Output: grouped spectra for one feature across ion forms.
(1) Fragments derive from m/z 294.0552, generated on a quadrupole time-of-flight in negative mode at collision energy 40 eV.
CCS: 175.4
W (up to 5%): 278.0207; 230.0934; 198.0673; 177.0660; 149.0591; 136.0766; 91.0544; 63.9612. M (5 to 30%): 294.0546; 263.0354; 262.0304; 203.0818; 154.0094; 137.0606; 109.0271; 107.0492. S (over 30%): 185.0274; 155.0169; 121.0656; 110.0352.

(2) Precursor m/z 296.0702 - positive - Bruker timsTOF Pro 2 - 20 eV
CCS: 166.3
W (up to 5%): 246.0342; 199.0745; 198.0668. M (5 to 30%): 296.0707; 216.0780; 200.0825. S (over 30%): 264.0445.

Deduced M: 295.0625 from 294.0552 as [M-H]-, 295.0629 from 296.0702 as [M+H]+.
1. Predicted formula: C12H13N3O4S
2. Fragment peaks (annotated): from the [M-H]- precursor, 263.0354 C11H9N3O3S-, 185.0274 C8H9O3S-, 155.0169 C7H7O2S-, 121.0656 C8H9O-, 110.0352 C4H4N3O-
3. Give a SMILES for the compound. COCc1cccc(S(=O)(=O)Nc2ccc(O)nn2)c1
